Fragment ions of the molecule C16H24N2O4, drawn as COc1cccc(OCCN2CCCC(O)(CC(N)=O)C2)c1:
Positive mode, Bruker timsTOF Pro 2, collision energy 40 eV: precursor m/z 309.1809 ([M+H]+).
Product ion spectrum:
80.050  12% [C5H6N+]
95.074  16% [C6H9N+]
96.081  17% [C6H10N+]
108.081  12% [C7H10N+]
122.097  24% [C8H12N+]
123.105  26% [C8H13N+]
124.077  15% [C7H10NO+]
126.092  21% [C7H12NO+]
139.088  14% [C7H11N2O+]
151.077  20% [C9H11O2+]
167.119  21% [C9H15N2O+]
246.150  100% [C15H20NO2+]
Ion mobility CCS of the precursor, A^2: 174.4
